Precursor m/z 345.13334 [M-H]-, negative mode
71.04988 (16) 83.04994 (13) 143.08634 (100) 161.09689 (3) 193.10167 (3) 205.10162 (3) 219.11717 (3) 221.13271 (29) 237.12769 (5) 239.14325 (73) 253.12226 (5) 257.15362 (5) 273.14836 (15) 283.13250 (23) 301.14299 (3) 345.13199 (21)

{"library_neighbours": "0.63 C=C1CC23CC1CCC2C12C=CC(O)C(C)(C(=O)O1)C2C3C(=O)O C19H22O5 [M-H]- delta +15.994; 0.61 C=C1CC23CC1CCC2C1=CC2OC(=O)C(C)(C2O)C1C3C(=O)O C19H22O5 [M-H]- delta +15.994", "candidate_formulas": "C16H14N10 (+0.9 ppm), C13H23FN6S2 (-1.0 ppm), C19H22O6 (-3.0 ppm), C17H21F3O4 (+4.1 ppm), C15H19ClN8 (-4.3 ppm); 35 CHNOPSFCl formulas within 5 ppm", "formula": "C19H22O6", "precursor_ion": "C19H21O6-", "fragments": "239.14325 C17H19O-, 221.13271 C17H17-, 143.08634 C11H11-", "class": "Terpene lactones", "smiles": "C=C1CC23CC1(O)CCC2C1=CC2OC(=O)C(C)(C2O)C1C3C(=O)O", "name": "Gibberellic Acid 3-Isolactone", "instrument": "Orbitrap ID-X", "collision_energy": "stepped or merged NCE 20/30/60"}
